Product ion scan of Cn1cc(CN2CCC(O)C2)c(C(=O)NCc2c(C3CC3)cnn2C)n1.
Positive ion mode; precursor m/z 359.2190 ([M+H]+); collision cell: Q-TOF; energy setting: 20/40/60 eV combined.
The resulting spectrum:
strong (>30%): 359.2208 [C18H27N6O2+]
medium (5-30%): 123.0560 [C6H7N2O+] 135.0923 [C8H11N2+] 187.0983 [C10H11N4+] 199.0988 [C11H11N4+] 215.1302 243.1250 [C13H15N4O+]
weak (<5%): 94.0657 95.0627 [C5H7N2+] 108.0813 119.0612 [C7H7N2+] 120.0685 [C7H8N2+] 172.0764 186.0918 215.0932 [C11H11N4O+] 272.1517 [C14H18N5O+]
